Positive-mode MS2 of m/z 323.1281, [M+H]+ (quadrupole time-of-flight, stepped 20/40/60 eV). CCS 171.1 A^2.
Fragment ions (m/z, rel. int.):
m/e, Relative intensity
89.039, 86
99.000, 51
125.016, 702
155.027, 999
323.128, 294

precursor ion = C15H20ClN4O2+
fragments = 155.027 C8H8ClO+; 125.016 C7H6Cl+; 99.000 C5H4Cl+; 89.039 C7H5+
formula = C15H19ClN4O2
rdbe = 8
groups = alcohol; methoxy; tertiary amine; benzene ring; pyrrolidine; aryl chloride
smiles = COc1cc(Cl)ccc1CN1CCC(O)(Cn2ccnn2)C1
